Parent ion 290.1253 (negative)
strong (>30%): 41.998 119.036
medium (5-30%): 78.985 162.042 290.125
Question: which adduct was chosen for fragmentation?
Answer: [M-H]-
Question: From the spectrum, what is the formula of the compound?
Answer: C13H17N5O3
Question: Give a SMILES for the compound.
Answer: CCC(CC)(CNC(=O)c1nc2ncccn2n1)C(=O)O
Question: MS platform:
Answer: Orbitrap ID-X
Question: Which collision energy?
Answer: 30% (normalized)
